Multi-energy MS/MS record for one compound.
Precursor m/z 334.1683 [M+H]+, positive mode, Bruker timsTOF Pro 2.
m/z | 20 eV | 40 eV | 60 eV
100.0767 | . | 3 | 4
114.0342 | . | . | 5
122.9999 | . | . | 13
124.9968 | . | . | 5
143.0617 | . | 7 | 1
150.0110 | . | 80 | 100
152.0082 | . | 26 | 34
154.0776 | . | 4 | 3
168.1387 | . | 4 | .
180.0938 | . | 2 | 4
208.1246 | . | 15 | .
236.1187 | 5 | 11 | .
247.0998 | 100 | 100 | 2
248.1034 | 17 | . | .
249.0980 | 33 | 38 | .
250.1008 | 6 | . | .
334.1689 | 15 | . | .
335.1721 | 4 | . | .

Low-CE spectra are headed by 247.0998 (C14H16ClN2+); high-CE spectra are headed by 150.0110 (C8H5ClN+).
Identify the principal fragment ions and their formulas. 247.0998 C14H16ClN2+; 236.1187 C15H14N3+; 150.0110 C8H5ClN+; 122.9999 C7H4Cl+. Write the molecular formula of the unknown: C18H24ClN3O. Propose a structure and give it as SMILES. N#Cc1cc(Cl)ccc1CN1CCC(CN2CCOCC2)CC1. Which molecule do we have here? 5-chloro-2-({4-[(morpholin-4-yl)methyl]piperidin-1-yl}methyl)benzonitrile.
